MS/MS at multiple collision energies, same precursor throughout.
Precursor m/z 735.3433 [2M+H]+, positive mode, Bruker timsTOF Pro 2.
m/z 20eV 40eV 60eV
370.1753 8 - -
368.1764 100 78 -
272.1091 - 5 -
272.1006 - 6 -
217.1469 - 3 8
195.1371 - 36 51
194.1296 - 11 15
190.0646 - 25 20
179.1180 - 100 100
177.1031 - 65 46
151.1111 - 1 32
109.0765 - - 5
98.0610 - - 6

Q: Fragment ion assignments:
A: 194.1296 C10H16N3O+; 190.0646 C6H12N3O2S+; 179.1180 C10H15N2O+; 177.1031 C10H13N2O+
Q: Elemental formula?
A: C16H25N5O3S
Q: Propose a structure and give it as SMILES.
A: CCn1cc(C2OCCCC2NS(=O)(=O)c2cn(C(C)C)cn2)cn1
